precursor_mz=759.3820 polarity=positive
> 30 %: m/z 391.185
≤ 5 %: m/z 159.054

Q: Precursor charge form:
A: [2M+Na]+
Q: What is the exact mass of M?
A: 368.1961
Q: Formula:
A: C19H24N6O2
Q: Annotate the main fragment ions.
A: 391.185 C19H24N6NaO2+
Q: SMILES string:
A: CCCc1nc(-c2noc(C3CCc4nnn(C5CCCC5)c4C3)n2)co1
Q: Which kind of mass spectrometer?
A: Bruker timsTOF Pro 2
Q: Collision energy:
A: 60 eV
Q: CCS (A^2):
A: 260.8
